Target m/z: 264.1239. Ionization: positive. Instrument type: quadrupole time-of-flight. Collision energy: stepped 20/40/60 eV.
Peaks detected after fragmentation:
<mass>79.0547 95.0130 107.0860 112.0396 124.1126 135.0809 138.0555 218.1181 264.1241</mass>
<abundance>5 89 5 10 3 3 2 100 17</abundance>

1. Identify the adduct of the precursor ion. [M+H]+
2. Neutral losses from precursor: CH2O2 (formic acid (or H2O + CO)) to 218.1181
3. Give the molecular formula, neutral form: C14H17NO4
4. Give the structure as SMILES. O=C(O)C1CC2CCCCC2N1C(=O)c1ccco1
